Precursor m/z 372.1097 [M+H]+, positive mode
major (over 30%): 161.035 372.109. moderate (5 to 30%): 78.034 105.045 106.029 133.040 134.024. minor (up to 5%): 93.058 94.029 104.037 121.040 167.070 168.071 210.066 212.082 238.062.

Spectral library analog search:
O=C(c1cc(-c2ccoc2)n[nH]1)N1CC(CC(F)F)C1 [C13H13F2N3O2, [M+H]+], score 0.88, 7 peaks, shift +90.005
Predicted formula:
C20H13N5O3
Suggested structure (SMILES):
c1cc(NC(=O)c2cn[nH]c2-c2ccco2)ccc1Oc1ccnc(C#N)c1
Instrument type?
Bruker timsTOF Pro 2
CE:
stepped 20/40/60 eV
CCS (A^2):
201.4
